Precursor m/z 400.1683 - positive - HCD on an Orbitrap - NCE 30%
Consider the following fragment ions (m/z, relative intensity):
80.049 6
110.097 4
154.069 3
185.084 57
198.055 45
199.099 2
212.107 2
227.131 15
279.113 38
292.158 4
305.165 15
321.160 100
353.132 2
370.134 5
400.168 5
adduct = [M+H]+
formula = C21H25N3O3S
smiles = CN=S1(=O)CCCC2(CCCN2C(=O)c2cccc(Oc3ccccn3)c2)C1
